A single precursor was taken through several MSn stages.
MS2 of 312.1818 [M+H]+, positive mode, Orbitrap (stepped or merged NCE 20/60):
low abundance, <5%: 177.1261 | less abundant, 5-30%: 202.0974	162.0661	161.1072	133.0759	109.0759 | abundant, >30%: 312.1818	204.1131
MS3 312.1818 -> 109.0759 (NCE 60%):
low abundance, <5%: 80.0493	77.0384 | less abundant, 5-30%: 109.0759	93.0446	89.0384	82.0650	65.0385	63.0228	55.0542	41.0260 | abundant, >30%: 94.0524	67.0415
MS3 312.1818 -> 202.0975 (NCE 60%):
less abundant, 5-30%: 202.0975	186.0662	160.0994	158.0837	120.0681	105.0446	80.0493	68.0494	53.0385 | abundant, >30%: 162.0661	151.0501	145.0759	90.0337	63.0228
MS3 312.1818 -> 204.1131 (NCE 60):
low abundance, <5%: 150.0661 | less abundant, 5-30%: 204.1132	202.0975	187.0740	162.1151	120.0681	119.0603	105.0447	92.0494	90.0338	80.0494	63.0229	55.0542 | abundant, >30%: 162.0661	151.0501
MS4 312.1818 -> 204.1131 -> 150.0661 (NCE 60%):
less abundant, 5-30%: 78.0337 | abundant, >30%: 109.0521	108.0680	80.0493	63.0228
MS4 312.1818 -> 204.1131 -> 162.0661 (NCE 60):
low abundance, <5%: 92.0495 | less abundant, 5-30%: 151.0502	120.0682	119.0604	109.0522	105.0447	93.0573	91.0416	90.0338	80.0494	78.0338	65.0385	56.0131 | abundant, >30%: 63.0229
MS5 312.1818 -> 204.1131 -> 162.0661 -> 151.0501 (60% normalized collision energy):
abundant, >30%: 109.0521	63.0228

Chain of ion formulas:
C17H22N5O+ -(C11H13N3O)-> C6H9N2+
C17H22N5O+ -(C6H10N2)-> C11H12N3O+
C17H22N5O+ -(C6H8N2)-> C11H14N3O+ -(C4H6)-> C7H8N3O+
C17H22N5O+ -(C6H8N2)-> C11H14N3O+ -(C3H6)-> C8H8N3O+
- Identify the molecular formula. C17H21N5O
- Tentative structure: CCc1cc(C(=O)NCc2ccnc(N3CCCC3)c2)ncn1
